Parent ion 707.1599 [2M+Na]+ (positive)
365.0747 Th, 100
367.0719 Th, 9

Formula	C15H16F2N2O3S
Instrument	Bruker timsTOF Pro 2
Collision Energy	60 eV
Ccs	257.9
